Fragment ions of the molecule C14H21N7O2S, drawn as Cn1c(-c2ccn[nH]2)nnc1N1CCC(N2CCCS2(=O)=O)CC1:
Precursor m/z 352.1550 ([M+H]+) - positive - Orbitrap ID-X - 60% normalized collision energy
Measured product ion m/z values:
- +++ (30-100%): 177.088 [C7H9N6+]
- ++ (5-30%): 203.104 [C9H11N6+], 191.104 [C8H11N6+]
- + (0-5%): 231.135 [C11H15N6+], 260.162 [C12H18N7+], 70.065 [C4H8N+], 149.082 [C7H9N4+], 148.062 [C6H6N5+], 165.088 [C6H9N6+]
